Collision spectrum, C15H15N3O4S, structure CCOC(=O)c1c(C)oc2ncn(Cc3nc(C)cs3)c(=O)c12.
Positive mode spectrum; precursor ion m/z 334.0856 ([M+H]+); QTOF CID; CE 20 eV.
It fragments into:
intense (> 30 %):
112.0226, 288.0444, 334.0864
moderate (5–30 %):
290.0428
faint (≤ 5 %):
114.0190, 306.0546
